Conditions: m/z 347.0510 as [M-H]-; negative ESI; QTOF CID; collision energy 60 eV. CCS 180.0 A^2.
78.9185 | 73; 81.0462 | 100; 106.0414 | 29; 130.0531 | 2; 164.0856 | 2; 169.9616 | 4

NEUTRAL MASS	348.0586
FORMULA	C15H17BrN4O
DIAGNOSTIC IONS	78.9185 = bromide
NAME	N-[1-(2-bromophenyl)pyrrolidin-3-yl]-2-methyl-1H-imidazole-4-carboxamide
SMILES	C1CN(c2ccccc2Br)CC1NC(=O)c1c[nH]c(C)n1
